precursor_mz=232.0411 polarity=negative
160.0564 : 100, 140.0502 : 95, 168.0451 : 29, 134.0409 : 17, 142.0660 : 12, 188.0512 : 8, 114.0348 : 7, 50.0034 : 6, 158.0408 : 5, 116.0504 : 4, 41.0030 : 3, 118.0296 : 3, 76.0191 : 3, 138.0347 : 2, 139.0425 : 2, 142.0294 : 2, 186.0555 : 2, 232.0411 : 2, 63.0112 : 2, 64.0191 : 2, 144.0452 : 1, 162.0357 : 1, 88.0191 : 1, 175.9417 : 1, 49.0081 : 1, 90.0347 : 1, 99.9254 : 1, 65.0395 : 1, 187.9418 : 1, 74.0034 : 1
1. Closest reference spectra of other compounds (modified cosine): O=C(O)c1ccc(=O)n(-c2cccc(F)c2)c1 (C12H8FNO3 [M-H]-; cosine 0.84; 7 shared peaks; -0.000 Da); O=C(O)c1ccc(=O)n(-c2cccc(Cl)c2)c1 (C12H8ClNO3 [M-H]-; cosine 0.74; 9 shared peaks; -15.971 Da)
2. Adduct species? [M-H]-
3. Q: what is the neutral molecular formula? C12H8FNO3
4. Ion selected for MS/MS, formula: C12H7FNO3-
5. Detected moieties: carboxylic acid; benzene ring; pyridine; aryl fluoride
6. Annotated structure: O=C(O)c1ccc(=O)n(-c2ccccc2F)c1
7. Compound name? 1-(2-fluorophenyl)-6-oxo-1,6-dihydropyridine-3-carboxylic acid
8. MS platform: Orbitrap ID-X, MSn scans merged into one pseudo-MS2
9. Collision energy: merged NCE 20/30/40/60
